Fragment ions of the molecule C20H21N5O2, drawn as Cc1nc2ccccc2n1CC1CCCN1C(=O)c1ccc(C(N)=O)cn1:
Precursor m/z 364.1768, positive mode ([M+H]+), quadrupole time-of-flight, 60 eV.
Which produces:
<pre>
121.040   100 C6H5N2O+
78.035   41 C5H4N+
232.109   7 C12H14N3O2+
149.035   7 C7H5N2O2+
139.051   6
</pre>
